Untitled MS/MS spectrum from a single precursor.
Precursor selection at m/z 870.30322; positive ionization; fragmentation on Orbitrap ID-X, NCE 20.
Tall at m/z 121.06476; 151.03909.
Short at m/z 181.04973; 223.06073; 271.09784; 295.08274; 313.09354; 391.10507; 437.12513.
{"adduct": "[M+NH4]+", "neutral_mass": "852.2688", "precursor_ion": "C39H52NO21+", "fragments": "313.09354 C14H17O8+; 181.04973 C9H9O4+; 151.03909 C8H7O3+; 121.06476 C8H9O+", "formula": "C39H48O21", "rdbe": "16", "class": "Phenylpropanoids and polyketides > Tannins > Hydrolyzable tannins", "groups": "ester; phenol; alcohol; methoxy; glycoside; benzene ring", "smiles": "COC(=O)C1=COC(OC2OC(CO)C(O)C(O)C2O)C(=CCOC(=O)c2ccc(OC3OC(CO)C(O)C(O)C3O)c(OC)c2)C1CC(=O)OCCc1ccc(O)cc1"}
